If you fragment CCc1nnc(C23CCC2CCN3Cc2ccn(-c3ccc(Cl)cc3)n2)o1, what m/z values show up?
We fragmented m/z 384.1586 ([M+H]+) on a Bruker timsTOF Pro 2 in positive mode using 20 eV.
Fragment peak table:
# +++ >30%
286.111 [C16H17ClN3+], 384.159 [C20H23ClN5O+]
# ++ 5-30%
191.037 [C10H8ClN2+], 272.095 [C15H15ClN3+], 311.106
# + <5%
289.086, 312.105
Collision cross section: 193.4
